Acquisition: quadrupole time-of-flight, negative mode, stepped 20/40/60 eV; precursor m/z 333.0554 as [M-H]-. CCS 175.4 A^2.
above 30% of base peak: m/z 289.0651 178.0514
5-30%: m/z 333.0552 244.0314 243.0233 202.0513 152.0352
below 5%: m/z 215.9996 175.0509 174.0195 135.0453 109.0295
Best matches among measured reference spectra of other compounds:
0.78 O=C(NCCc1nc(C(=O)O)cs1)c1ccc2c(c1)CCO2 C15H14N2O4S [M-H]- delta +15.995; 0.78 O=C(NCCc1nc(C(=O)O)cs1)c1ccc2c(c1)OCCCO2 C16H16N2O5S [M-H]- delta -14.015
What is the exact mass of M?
334.0623
Molecular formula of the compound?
C15H14N2O5S
What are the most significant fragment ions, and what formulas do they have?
289.0651 C14H13N2O3S-, 178.0514 C9H8NO3-, 152.0352 C7H6NO3-
Losses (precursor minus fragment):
CO2 (carbon dioxide) to 289.0651
What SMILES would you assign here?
O=C(O)c1csc(CCNC(=O)c2cccc3c2OCCO3)n1
